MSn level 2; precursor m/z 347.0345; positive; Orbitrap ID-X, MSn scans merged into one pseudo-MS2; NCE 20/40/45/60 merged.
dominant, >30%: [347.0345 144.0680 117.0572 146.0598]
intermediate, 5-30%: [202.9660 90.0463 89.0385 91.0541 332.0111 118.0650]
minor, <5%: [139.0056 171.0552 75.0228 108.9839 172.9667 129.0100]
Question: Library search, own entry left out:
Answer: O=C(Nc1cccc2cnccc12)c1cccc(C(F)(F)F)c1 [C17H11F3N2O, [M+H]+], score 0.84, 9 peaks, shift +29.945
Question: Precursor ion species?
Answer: [M+H]+
Question: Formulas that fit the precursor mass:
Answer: C17H12Cl2N2O2 (-1.0 ppm), C11H9F2N4O5P (-1.8 ppm), C14H11N4O3PS (-5.0 ppm); 70 CHNOPSFCl formulas within 5 ppm
Question: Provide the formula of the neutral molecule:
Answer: C17H12Cl2N2O2
Question: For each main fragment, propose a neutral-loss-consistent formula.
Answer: 332.0111 C16H10Cl2N2O2+; 202.9660 C8H5Cl2O2+; 171.0552 C10H7N2O+; 144.0680 C9H8N2+; 108.9839 C6H2Cl+
Question: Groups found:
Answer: amide, methoxy, benzene ring, pyridine, aryl chloride
Question: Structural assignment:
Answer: COc1c(Cl)cc(C(=O)Nc2cccc3ncccc23)cc1Cl
Question: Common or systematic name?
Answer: 3,5-dichloro-4-methoxy-N-(5-quinolinyl)benzamide
